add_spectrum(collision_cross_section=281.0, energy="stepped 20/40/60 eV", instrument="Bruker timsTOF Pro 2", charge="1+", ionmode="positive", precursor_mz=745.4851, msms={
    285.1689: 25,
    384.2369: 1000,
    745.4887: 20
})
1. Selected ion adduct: [2M+Na]+
2. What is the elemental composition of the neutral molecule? C19H31N5O2
3. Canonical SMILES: Cc1cnn(C2CN(C(=O)CC3CCCN(C(=O)NCC(C)C)C3)C2)c1
